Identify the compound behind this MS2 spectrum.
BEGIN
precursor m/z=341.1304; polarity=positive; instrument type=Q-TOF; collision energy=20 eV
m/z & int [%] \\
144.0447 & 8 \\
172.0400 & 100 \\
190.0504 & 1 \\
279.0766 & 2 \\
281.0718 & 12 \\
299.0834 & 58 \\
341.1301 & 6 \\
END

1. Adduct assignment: [M+H]+
2. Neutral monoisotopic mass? 340.1223
3. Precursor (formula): C19H18FN2O3+
4. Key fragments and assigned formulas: 299.0834 C16H12FN2O3+; 281.0718 C16H10FN2O2+; 144.0447 C9H6NO+
5. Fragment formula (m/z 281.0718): C16H10FN2O2+
6. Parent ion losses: C3H6 (propene) to 299.0834
7. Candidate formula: C19H17FN2O3
8. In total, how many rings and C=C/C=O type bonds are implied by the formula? 12
9. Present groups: amide; benzene ring; pyridine; aryl fluoride
10. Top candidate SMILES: CC(C)Oc1ccc(F)cc1NC(=O)c1cc2ccccc2c(=O)[nH]1
